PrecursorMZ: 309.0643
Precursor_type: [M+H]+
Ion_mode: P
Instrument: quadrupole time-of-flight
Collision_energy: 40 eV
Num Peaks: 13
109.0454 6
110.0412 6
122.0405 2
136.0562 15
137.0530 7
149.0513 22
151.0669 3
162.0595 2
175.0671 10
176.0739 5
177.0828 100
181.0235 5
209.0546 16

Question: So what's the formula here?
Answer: C13H13FN4S2
Question: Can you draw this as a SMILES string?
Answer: CCn1c(CSc2nnc(C)s2)nc2cc(F)ccc21
Question: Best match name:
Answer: 1-ethyl-5-fluoro-2-{[(5-methyl-1,3,4-thiadiazol-2-yl)sulfanyl]methyl}-1H-1,3-benzodiazole
